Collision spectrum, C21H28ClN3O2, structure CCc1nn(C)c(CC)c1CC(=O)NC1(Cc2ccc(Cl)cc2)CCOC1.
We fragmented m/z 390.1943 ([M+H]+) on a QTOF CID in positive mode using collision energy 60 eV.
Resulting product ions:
M/Z: 89.039 99.000 121.077 123.092 125.016 130.078 135.092 136.100 137.107 142.078 151.124 179.118
relative abundance: 3 2 3 30 54 2 5 8 5 2 100 4
Collision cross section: 186.7
